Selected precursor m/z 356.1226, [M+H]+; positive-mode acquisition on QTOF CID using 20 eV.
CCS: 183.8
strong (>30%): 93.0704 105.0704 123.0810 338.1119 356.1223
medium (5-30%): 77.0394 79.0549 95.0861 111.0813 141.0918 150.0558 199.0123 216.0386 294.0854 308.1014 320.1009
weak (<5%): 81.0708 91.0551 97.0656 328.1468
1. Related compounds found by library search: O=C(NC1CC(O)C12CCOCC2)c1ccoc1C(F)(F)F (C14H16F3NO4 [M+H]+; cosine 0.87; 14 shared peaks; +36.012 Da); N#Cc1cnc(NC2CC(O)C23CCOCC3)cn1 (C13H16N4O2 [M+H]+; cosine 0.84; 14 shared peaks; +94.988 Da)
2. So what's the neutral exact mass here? 355.1144
3. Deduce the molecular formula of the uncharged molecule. C16H16F3N3O3
4. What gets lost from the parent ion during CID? H2O (water) to 338.1119
5. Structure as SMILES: O1CCC2(CC1)C(O)CC2NC(=O)c1cnc(C(F)(F)F)c(C#N)c1
